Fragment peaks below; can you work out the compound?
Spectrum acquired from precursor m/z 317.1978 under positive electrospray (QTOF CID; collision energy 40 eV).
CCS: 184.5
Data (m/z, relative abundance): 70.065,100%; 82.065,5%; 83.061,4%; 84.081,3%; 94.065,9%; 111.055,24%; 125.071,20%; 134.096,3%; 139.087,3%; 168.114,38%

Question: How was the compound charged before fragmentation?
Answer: [M+H]+
Question: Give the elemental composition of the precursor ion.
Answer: C17H25N4O2+
Question: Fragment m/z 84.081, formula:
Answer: C5H10N+
Question: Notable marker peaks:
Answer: 84.081 = tetrahydropyridinium (piperidine type)
Question: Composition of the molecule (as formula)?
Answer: C17H24N4O2
Question: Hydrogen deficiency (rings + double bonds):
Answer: 8
Question: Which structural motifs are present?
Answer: amide; tertiary amine; urea; benzene ring; piperidine
Question: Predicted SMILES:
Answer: CCc1cccc(NC(=O)CN2CCC3C(C2)NC(=O)N3C)c1
